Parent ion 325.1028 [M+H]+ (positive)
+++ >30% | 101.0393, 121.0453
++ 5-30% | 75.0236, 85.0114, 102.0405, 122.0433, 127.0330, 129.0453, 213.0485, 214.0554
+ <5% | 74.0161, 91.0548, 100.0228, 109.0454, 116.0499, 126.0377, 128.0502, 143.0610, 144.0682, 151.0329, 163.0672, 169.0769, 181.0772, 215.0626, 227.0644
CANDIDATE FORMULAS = C15H17FN2O3S (+3.5 ppm), C18H13F5 (+5.5 ppm), C10H18ClFN6OS (+6.1 ppm); 78 CHNOPSFCl formulas within 10 ppm
FORMULA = C15H17FN2O3S
PRECURSOR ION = C15H18FN2O3S+
FRAGMENTS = 213.0485 C12H9N2S+; 127.0330 C5H7N2S+; 121.0453 C8H6F+
DIAGNOSTIC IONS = 109.0454 = fluorobenzyl
SMILES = COC(C)(C(=O)Nc1nc(CCO)cs1)c1ccccc1F
NAME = 2-(2-fluorophenyl)-N-[4-(2-hydroxyethyl)-1,3-thiazol-2-yl]-2-methoxypropanamide
INSTRUMENT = Bruker timsTOF Pro 2
COLLISION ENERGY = 60 eV
